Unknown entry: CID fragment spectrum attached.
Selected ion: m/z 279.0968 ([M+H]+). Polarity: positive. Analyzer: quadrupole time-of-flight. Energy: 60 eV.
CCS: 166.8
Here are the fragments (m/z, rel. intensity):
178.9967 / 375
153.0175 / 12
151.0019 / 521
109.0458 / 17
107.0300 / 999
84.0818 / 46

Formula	C14H15FN2OS
Smiles	NCC1CCCN1C(=O)c1cc2cc(F)ccc2s1
